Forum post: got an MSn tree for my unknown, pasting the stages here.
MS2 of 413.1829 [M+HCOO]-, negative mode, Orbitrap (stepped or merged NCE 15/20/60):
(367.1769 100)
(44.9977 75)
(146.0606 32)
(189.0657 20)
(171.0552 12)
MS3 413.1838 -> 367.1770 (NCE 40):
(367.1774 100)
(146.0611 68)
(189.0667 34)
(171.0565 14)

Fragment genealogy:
C21H25N4O5- -(CH2O2)-> C20H23N4O3-
Formula: C20H24N4O3
Smiles: CCn1ccnc1C1OCCCC1NC(=O)c1ccc2c(c1)CCC(=O)N2
